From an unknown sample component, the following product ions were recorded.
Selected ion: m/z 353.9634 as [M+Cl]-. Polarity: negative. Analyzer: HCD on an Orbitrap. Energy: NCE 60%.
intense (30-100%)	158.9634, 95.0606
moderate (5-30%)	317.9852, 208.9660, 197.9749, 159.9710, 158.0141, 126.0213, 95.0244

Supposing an [M+Cl]- ion, M works out to 353.9634 - 34.9694 = 318.9940 Da.
Tolerance 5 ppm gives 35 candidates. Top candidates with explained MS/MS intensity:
C8H7FN5O4PS -0.1 ppm, 100%
C9H7ClFN5O3S -0.7 ppm, 100%
C11H11Cl2N3O2S -2.8 ppm, 100%
Equal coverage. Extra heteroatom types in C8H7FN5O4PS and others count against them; C11H11Cl2N3O2S stands (-2.8 ppm, RDBE 7).
Fragment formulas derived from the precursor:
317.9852 C11H10Cl2N3O2S-, loss of hydrogen chloride (ClH)
158.9634 C6H3Cl2N-, loss of C5H8ClN2O2S
95.0606 C5H7N2-, loss of C6H4Cl3NO2S
We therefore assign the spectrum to O=S(=O)(Nc1ccc(Cl)c(Cl)c1)c1cn(C)nc1C, a compound of formula C11H11Cl2N3O2S.
